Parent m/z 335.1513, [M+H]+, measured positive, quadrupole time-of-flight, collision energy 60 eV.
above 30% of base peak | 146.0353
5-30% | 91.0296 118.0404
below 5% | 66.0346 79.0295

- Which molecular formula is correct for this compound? C19H18N4O2
- Compound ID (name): 1'-{pyrazolo[1,5-a]pyrimidine-3-carbonyl}-3H-spiro[2-benzofuran-1,3'-piperidine]
- Structure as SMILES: O=C(c1cnn2cccnc12)N1CCCC2(C1)OCc1ccccc12
